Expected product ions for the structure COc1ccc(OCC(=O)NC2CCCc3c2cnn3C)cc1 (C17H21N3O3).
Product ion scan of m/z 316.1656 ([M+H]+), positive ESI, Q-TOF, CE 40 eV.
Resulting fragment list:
+++ >30% at m/z 135.0921 [C8H11N2+].
++ 5-30% at m/z 94.0656 [C6H8N+] / 133.0764 [C8H9N2+] / 134.0843 [C8H10N2+] / 150.1032 [C8H12N3+] / 178.0980 [C9H12N3O+].
+ <5% at m/z 108.0810 [C7H10N+] / 119.0611 [C7H7N2+] / 123.0922 [C7H11N2+].
